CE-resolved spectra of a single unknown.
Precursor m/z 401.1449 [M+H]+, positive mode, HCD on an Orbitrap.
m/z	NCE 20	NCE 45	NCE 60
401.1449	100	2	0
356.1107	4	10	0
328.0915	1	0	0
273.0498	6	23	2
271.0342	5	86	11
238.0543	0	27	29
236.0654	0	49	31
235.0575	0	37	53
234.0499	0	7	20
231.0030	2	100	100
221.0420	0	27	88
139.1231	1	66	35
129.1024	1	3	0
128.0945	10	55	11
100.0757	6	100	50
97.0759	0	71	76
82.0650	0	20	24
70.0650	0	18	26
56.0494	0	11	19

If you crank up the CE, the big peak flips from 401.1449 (C22H26ClN2OS+) to 231.0030 (C13H8ClS+).
Formula: C22H25ClN2OS
Smiles: OCCN1CCN(CCC=C2c3ccccc3Sc3ccc(Cl)cc32)CC1
Name: Zuclopenthixol
